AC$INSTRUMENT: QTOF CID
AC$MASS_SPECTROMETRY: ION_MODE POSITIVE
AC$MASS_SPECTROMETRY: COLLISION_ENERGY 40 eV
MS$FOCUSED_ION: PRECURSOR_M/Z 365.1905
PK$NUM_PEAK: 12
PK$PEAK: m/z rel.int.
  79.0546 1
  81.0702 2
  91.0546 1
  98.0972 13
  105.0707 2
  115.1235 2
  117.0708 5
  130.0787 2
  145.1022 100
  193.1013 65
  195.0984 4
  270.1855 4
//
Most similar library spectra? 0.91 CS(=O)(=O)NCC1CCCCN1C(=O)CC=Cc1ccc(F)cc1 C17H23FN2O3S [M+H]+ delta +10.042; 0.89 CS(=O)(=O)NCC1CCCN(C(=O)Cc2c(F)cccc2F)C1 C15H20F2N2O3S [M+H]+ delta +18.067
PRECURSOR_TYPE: [M+H]+
Suggest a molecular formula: C19H28N2O3S
Elucidated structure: CS(=O)(=O)NCC1CCCCN1C(=O)Cc1ccc2c(c1)CCCC2
